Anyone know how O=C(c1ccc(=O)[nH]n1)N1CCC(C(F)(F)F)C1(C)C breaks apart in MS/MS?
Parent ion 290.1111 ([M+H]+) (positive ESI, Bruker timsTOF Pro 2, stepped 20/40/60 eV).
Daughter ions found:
128.087 100 C7H11FN+
250.099 64 C12H13FN3O2+
123.019 48 C5H3N2O2+
290.111 43 C12H15F3N3O2+
95.024 23 C4H3N2O+
109.045 6
111.061 5
122.035 4 C5H4N3O+
67.030 4
272.101 3 C12H13F3N3O+
91.055 3
108.081 2 C7H10N+
